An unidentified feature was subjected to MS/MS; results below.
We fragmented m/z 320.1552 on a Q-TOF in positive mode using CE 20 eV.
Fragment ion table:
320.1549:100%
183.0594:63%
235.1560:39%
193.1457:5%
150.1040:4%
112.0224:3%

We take [M+H]+, so the intact neutral weighs 320.1552 - 1.0073 = 319.1479 Da.
formula_candidates=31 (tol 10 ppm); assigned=C15H21N5OS; error=+3.9 ppm; rdbe=8
Explaining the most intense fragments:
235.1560 C12H19N4O+, loss of C3H3NS
193.1457 C10H17N4+, loss of C5H5NOS
183.0594 C8H11N2OS+, loss of C7H11N3
150.1040 C8H12N3+, loss of C7H10N2OS
Here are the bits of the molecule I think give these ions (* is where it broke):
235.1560 *C1CN(Cc2nnc(C3CCC3)n2C)CCO1
183.0594 *CN1CCOC(c2nccs2)C1
150.1040 *Cc1nnc(C2CCC2)n1C
Output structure Cn1c(CN2CCOC(c3nccs3)C2)nnc1C1CCC1, formula C15H21N5OS.
